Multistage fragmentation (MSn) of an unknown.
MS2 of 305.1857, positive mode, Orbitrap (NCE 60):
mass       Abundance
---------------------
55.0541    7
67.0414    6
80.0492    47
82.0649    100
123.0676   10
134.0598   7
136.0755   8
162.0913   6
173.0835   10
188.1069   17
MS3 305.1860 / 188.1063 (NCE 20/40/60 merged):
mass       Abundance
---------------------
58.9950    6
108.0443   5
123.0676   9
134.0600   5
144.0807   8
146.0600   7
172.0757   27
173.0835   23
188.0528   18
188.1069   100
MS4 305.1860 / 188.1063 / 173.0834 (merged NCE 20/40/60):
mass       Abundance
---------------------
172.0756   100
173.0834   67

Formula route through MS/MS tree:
C17H25N2O3+, minus C5H11NO2 gives C12H14NO+, minus CH3 gives C11H11NO+
Adduct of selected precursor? [M+H]+
Identify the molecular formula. C17H24N2O3
Inferred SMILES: COc1ccccc1N1CC2CC1CN2C(=O)OC(C)(C)C
